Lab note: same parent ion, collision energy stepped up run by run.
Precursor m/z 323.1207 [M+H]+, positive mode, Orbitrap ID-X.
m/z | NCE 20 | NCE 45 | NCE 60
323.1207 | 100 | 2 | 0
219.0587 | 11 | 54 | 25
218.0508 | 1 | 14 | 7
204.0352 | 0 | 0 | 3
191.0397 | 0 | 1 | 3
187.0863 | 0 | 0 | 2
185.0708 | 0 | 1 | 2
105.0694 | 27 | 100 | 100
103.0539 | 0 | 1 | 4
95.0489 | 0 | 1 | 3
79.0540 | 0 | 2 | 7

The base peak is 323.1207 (C19H19N2OS+) when the collision energy is low and 105.0694 (C8H9+) when it is high.
Which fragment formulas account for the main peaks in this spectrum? 219.0587 C11H11N2OS+; 218.0508 C11H10N2OS+; 105.0694 C8H9+. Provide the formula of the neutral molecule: C19H18N2OS. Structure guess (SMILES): n1nc(SCc2ccccc2C)ccc1-c1ccc(OC)cc1.
